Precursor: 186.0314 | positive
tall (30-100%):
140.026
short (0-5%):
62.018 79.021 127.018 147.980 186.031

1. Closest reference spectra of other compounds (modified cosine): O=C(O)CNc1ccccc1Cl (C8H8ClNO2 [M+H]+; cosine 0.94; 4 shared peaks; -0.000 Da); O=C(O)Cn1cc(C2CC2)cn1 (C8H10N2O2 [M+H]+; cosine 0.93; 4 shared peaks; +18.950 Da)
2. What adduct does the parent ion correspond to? [M+H]+
3. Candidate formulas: C7H8NO3P (-0.3 ppm), C8H8ClNO2 (-1.3 ppm), C6H4FN3O3 (+2.5 ppm), C3H9Cl2N5 (+3.4 ppm), C4H6F3N3S (+3.6 ppm)
4. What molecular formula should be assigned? C8H8ClNO2
5. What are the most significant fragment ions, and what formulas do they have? 140.026 C7H7ClN+
6. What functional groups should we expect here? carboxylic acid; aniline nitrogen; benzene ring; aryl chloride
7. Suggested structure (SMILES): O=C(O)CNc1ccc(Cl)cc1
8. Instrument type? Orbitrap ID-X
9. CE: NCE 20
